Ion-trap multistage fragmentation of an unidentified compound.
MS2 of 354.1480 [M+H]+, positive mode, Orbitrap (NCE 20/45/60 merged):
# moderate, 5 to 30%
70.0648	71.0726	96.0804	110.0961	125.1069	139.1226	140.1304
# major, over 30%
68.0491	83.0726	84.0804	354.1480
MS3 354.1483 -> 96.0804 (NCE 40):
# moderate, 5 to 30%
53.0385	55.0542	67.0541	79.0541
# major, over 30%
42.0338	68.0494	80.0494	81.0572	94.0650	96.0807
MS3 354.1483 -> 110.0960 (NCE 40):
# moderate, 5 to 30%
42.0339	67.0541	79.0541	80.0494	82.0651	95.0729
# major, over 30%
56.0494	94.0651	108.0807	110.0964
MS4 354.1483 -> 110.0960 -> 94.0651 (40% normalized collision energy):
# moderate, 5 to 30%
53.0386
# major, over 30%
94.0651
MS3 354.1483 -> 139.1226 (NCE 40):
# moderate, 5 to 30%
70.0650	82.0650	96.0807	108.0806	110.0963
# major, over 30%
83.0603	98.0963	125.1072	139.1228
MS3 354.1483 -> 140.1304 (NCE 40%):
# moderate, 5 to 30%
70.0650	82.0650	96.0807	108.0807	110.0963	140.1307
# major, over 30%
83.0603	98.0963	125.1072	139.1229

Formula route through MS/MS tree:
C16H24N3O4S+ -(C10H14N2O4S)-> C6H10N+
C16H24N3O4S+ -(C9H12N2O4S)-> C7H12N+ -(CH4)-> C6H8N+
C16H24N3O4S+ -(C8H9NO4S)-> C8H15N2+
C16H24N3O4S+ -(C8H8NO4S)-> C8H16N2+
Formula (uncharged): C16H23N3O4S. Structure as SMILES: Cc1cc([N+](=O)[O-])c(C)c(S(=O)(=O)N(C)C2CN3CCC2CC3)c1.
